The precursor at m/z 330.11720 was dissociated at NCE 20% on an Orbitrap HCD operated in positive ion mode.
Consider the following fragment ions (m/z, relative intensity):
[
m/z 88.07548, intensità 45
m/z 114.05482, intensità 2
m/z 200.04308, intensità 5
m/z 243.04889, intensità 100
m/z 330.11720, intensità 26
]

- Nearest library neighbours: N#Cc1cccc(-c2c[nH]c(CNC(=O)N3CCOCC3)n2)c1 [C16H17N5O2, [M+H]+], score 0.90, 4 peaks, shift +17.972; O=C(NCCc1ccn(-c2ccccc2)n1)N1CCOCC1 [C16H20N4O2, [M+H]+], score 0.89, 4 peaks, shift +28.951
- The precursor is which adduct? [M+H]+
- Neutral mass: 329.1100
- Formula: C13H14F3N5O2
- What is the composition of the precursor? C13H15F3N5O2+
- Structure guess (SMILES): C(=O)(NCc1nnc2cc(C(F)(F)F)ccn12)N1CCOCC1
